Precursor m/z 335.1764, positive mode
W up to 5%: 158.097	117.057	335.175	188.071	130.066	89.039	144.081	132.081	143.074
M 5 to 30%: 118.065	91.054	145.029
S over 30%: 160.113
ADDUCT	[M+H]+
CANDIDATE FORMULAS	C13H24ClFN6O (+2.1 ppm), C21H22N2O2 (+3.0 ppm), C13H27ClN6S (-4.5 ppm), C10H24F2N4O6 (+8.2 ppm); 38 CHNOPSFCl formulas within 10 ppm
FORMULA	C21H22N2O2
PRECURSOR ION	C21H23N2O2+
RDBE	12
SMILES	CN(Cc1ccccc1N1CCCC1)C(=O)c1cc2ccccc2o1
NAME	N-methyl-N-{[2-(pyrrolidin-1-yl)phenyl]methyl}-1-benzofuran-2-carboxamide
INSTRUMENT	Bruker timsTOF Pro 2
COLLISION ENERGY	stepped 20/40/60 eV
CCS	181.3
